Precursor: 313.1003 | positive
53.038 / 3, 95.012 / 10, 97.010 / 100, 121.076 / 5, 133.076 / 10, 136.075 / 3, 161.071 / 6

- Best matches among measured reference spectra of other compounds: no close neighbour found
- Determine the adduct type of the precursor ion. [M+H]+
- Uncharged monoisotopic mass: 312.0932
- Best-fit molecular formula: C17H16N2O2S
- Assign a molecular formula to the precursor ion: C17H17N2O2S+
- Determine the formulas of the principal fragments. 161.071 C9H9N2O+, 133.076 C8H9N2+, 121.076 C7H9N2+, 97.010 C5H5S+, 95.012 C5H3O2+
- Proposed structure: Cc1cc(NCc2cccs2)ccc1NC(=O)c1ccco1
- Which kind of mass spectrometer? Orbitrap ID-X
- Collision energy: NCE 60
